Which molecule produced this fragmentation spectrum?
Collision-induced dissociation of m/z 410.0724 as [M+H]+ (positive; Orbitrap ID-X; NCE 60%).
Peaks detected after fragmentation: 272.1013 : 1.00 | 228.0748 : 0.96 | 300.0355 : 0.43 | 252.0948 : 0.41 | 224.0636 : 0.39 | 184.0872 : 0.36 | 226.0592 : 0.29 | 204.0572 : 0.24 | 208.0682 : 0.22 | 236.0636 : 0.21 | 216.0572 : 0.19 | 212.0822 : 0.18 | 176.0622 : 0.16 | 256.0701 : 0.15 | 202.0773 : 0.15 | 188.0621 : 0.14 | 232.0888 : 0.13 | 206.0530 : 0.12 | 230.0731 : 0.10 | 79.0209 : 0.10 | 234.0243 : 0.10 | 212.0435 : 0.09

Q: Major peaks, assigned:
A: 272.1013 C12H13F3N3O+, 212.0822 C12H10N3O+
Q: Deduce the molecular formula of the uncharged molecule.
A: C14H15F3N3O6P
Q: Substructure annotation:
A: aniline nitrogen, benzene ring, morpholine, trifluoromethyl
Q: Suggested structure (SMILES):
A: O=c1[nH]c2cc(C(F)(F)F)c(N3CCOCC3)cc2n(CP(=O)(O)O)c1=O
Q: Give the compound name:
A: Fanapanel
